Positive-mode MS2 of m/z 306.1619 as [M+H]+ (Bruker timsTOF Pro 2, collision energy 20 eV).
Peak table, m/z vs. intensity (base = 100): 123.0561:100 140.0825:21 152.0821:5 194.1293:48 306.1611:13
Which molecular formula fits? C16H20FN3O2
Known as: N-[2-(2-fluorophenoxy)butyl]-1,5-dimethyl-1H-pyrazole-3-carboxamide
Structure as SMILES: CCC(CNC(=O)c1cc(C)n(C)n1)Oc1ccccc1F
